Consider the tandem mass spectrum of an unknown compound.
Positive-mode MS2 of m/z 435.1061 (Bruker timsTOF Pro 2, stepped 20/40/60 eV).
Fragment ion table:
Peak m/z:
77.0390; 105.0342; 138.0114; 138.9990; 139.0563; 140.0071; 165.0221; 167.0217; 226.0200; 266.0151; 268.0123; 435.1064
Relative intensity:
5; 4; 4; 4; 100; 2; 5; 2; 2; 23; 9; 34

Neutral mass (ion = [M+H]+): 435.1061 - 1.0073 = 434.0988 Da.
Elemental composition C20H20ClFN4O2S (+2.0 ppm, RDBE 12), picked from 301 formulas within 10 ppm.
Identify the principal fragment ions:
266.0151 C11H9ClN3OS+, loss of C9H12FNO
139.0563 C8H8FO+, loss of C12H13ClN4OS
77.0390 C6H5+, loss of C14H16ClFN4O2S; phenyl
This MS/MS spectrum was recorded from COc1ccc(CN(C)C(=O)CSc2nnc(-c3ccccc3Cl)n2C)cc1F, which has the formula C20H20ClFN4O2S.
